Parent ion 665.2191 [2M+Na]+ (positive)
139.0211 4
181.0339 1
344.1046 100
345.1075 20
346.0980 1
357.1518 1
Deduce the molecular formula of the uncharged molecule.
C15H19N3O3S
Suggested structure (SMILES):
COC1CC(c2nnc(C)o2)N(C(=O)c2cc(C)sc2C)C1
Instrument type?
Bruker timsTOF Pro 2
Energy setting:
60 eV
CCS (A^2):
252.3
